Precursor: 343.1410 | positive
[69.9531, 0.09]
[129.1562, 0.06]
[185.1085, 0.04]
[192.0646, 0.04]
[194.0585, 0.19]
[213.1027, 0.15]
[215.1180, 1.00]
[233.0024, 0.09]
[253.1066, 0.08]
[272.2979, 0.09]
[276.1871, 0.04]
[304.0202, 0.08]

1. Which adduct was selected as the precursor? [M+H]+
2. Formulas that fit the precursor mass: C13H25F2N2O2PS (-1.5 ppm), C17H18N4O4 (+2.7 ppm), C9H23ClN8O2S (-4.7 ppm), C12H18F4N4O3 (+6.5 ppm); 65 CHNOPSFCl formulas within 10 ppm
3. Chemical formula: C17H18N4O4
4. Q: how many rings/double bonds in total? 11
5. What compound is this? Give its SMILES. CCc1ccccc1NC(=O)Cn1c(=O)c(C#N)cn(CCO)c1=O
6. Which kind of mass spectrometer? Bruker timsTOF Pro 2
7. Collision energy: 20 eV
